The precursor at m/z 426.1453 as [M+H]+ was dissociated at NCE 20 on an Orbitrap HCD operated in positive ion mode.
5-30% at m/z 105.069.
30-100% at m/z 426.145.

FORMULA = C20H22F3N3O2S
SMILES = N1(S(=O)(=O)CCc2ccccc2)CCC2CN(c3ccc(C(F)(F)F)cn3)CC21
